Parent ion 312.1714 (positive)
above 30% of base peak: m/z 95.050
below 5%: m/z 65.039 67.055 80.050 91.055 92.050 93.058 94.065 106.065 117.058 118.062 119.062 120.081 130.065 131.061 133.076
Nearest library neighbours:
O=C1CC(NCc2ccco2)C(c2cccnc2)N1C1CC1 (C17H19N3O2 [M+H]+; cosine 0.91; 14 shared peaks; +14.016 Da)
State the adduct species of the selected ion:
[M+H]+
State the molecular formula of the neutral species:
C18H21N3O2
Main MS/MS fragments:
117.058 C8H7N+, 95.050 C6H7O+, 93.058 C6H7N+, 92.050 C6H6N+, 80.050 C5H6N+
How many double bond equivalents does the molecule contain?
10
Structure, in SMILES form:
Cc1ccc(CNC2CC(=O)N(C3CC3)C2c2cccnc2)o1
Name:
(4R,5S)-1-cyclopropyl-4-{[(5-methylfuran-2-yl)methyl]amino}-5-(pyridin-3-yl)pyrrolidin-2-one
Instrument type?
Bruker timsTOF Pro 2
Which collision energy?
60 eV
Collision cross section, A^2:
176.3
